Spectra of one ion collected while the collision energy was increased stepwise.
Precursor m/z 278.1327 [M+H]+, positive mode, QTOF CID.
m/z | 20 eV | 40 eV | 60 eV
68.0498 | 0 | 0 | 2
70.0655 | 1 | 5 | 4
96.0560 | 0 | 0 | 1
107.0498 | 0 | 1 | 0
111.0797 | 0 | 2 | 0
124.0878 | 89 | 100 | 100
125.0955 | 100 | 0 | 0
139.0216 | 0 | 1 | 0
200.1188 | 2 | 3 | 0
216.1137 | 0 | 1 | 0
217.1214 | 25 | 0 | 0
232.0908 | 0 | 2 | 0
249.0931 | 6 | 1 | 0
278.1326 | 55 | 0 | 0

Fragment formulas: 217.1214 C12H15N3O+, 124.0878 C6H10N3+. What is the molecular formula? C14H19N3OS. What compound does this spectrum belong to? 3-ethyl-5-{[2-(ethylsulfanyl)phenoxy]methyl}-4-methyl-4H-1,2,4-triazole. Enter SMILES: CCSc1ccccc1OCc1nnc(CC)n1C.
